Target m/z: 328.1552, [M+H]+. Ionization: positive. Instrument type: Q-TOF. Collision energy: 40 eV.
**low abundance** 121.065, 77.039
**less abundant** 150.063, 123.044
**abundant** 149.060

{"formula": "C19H21NO4", "smiles": "COC(=O)c1cccc(CN(C)Cc2ccc3c(c2)OCCO3)c1"}
